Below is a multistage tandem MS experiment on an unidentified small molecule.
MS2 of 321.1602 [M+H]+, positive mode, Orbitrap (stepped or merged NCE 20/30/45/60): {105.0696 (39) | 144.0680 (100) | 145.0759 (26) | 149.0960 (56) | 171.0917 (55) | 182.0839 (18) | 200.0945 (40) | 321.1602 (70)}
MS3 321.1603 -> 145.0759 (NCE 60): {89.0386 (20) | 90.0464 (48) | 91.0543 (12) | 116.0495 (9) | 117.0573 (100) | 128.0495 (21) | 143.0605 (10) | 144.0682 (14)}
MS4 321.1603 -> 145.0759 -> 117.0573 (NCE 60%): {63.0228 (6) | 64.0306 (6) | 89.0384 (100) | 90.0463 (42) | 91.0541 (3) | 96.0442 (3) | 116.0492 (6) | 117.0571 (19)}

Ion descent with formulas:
C20H21N2O2+ -(C11H12O2)-> C9H9N2+ -(CH2N)-> C8H7N+
Formula: C20H20N2O2
Smiles: c1ccc(NC(=O)C(C)Oc2ccc(C)cc2C)c2ncccc12
